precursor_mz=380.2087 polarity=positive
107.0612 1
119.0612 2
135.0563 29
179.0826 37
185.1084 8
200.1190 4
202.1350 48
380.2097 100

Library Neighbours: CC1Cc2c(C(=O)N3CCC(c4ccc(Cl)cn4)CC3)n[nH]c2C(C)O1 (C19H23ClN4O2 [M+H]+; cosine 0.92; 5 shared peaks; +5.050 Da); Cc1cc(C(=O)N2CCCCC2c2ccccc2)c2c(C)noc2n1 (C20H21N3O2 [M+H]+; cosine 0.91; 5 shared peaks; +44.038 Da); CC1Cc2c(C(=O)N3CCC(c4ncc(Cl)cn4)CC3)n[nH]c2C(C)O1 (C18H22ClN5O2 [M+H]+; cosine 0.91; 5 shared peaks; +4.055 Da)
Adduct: [M+H]+
Candidate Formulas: C21H25N5O2 (+1.6 ppm), C20H29NO6 (+5.1 ppm), C15H30ClN5O4 (+7.4 ppm), C19H35Cl2NO2 (-8.1 ppm), C21H30FNO2S (+8.7 ppm); 43 CHNOPSFCl formulas within 10 ppm
Formula: C21H25N5O2
Fragments: 202.1350 C12H16N3+; 179.0826 C9H11N2O2+; 135.0563 C7H7N2O+
Smiles: CC1Cc2c(C(=O)N3CCC(c4nc5ccccc5[nH]4)CC3)n[nH]c2C(C)O1
Instrument: Bruker timsTOF Pro 2
Collision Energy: stepped 20/40/60 eV
Ccs: 194.4
